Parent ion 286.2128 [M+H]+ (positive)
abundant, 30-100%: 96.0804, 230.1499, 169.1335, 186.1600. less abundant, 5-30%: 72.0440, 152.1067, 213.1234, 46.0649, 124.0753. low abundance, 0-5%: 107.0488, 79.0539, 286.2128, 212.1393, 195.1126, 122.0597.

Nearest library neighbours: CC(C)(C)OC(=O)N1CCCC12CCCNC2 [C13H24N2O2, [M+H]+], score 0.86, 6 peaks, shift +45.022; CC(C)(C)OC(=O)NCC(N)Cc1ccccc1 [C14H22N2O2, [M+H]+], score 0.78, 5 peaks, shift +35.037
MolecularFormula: C14H27N3O3
Which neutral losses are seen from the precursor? C4H8 (butene) to 230.1499, C5H8O2 (a Boc group, as isobutene + CO2) to 186.1600
Compound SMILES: O=C(C1CCC(N)C(NC(=O)OC(C)(C)C)C1)N(C)C
Instrument: Orbitrap ID-X
Energy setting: NCE 15/20/60 merged
